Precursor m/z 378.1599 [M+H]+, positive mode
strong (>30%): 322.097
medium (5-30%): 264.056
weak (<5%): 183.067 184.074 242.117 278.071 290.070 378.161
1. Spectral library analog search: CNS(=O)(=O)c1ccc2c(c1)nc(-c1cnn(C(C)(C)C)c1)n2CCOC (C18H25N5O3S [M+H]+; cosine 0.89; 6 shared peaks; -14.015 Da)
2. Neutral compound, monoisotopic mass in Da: 377.1522
3. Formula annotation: C17H23N5O3S
4. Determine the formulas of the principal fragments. 322.097 C13H16N5O3S+, 264.056 C10H10N5O2S+
5. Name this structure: 2-(1-tert-butyl-1H-pyrazol-4-yl)-1-(2-methoxyethyl)-1H-1,3-benzodiazole-5-sulfonamide
6. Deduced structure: COCCn1c(-c2cnn(C(C)(C)C)c2)nc2cc(S(N)(=O)=O)ccc21
7. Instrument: Bruker timsTOF Pro 2
8. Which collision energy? 40 eV
9. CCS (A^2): 197.1
